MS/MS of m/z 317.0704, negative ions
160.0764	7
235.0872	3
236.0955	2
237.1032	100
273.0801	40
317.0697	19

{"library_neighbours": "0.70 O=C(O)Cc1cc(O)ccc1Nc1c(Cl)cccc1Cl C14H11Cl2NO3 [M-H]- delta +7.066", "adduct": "[M-H]-", "formula": "C16H15ClN2O3", "rdbe": "10", "smiles": "N(C(=O)c1ccncc1Cl)c1ccc(C(C)(C)C(=O)O)cc1", "instrument": "Bruker timsTOF Pro 2", "collision_energy": "20 eV", "ccs": "178.1"}
